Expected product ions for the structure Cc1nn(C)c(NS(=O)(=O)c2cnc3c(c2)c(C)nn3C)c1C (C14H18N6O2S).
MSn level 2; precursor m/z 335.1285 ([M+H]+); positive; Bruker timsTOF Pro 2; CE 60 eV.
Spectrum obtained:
- INTENSE: 124.0880
- MODERATE: 107.0615 97.0772 83.0616
- FAINT: 147.0796 95.0617 80.0509
